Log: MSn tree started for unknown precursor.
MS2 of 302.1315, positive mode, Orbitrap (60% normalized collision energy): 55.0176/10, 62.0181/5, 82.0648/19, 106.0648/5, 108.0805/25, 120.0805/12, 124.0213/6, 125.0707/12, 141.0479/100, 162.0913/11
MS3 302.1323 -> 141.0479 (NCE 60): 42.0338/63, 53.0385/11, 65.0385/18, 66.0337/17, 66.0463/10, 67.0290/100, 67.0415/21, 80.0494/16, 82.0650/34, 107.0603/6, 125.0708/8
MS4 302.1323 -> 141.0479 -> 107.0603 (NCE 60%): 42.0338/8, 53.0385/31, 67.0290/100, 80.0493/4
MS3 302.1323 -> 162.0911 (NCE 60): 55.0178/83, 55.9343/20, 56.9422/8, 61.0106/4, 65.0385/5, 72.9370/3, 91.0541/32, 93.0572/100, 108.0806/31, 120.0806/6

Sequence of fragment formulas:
C16H20N3OS+ -(C10H11NO)-> C6H9N2S+ -(H2S)-> C6H7N2+
C16H20N3OS+ -(C6H8N2S)-> C10H12NO+
Adduct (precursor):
[M+H]+
So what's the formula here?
C16H19N3OS
Tentative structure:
c1c(C)nc(SCCC(=O)Nc2cccc(C)c2)nc1C
